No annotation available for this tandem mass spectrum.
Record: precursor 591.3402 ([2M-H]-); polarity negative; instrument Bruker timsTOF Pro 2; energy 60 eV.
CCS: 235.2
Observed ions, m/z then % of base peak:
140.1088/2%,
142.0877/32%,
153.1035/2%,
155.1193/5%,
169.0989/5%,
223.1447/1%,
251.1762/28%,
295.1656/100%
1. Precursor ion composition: C30H47N4O8-
2. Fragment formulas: 295.1656 C15H23N2O4-, 251.1762 C14H23N2O2-, 142.0877 C7H12NO2-
3. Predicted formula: C15H24N2O4
4. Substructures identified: carboxylic acid; amide; lactam; piperidine
5. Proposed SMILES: O=C(O)CC1CCN(C(=O)CN2CCCCCC2=O)CC1
